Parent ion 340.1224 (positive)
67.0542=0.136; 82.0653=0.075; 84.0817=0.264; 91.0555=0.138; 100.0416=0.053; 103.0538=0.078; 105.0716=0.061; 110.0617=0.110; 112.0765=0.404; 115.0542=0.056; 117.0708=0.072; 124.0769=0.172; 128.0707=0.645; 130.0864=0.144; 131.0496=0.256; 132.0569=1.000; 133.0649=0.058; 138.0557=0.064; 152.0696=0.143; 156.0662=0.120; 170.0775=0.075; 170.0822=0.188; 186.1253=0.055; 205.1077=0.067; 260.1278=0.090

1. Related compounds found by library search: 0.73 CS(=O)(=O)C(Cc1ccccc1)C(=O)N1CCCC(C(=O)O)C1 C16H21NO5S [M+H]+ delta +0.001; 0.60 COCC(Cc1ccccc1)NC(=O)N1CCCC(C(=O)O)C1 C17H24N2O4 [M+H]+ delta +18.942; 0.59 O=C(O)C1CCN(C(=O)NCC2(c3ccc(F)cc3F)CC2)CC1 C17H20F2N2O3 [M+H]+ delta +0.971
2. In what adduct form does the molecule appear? [M+H]+
3. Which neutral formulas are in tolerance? C16H21NO5S (+3.2 ppm), C17H22FNOS2 (+7.2 ppm), C12H23FN3O3PS (-9.0 ppm); 62 CHNOPSFCl formulas within 10 ppm
4. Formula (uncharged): C16H21NO5S
5. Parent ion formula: C16H22NO5S+
6. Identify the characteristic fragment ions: 91.0555 = benzyl/tropylium, 84.0817 = tetrahydropyridinium (piperidine type)
7. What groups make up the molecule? carboxylic acid; amide; sulfone; benzene ring; piperidine
8. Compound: 1-(2-methanesulfonyl-3-phenylpropanoyl)piperidine-4-carboxylic acid
9. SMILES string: CS(=O)(=O)C(Cc1ccccc1)C(=O)N1CCC(C(=O)O)CC1
10. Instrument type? Bruker timsTOF Pro 2
11. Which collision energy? 40 eV
12. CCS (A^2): 172.0
